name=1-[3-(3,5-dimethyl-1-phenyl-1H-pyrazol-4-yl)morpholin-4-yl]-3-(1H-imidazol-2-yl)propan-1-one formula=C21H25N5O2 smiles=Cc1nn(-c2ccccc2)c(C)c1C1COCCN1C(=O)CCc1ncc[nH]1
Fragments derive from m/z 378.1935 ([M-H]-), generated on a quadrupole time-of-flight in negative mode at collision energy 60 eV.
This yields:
80.0382; 320
92.0487; 46
93.0461; 896
94.0661; 121
95.0624; 995
119.0614; 999
121.0402; 761
131.0609; 41
134.0737; 51
139.0514; 293
142.0672; 973
144.0823; 107
150.1012; 60
150.1052; 96
155.0624; 53
157.0523; 276
171.0898; 71
171.0943; 146
226.1325; 25
226.1354; 26
Collision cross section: 189.7
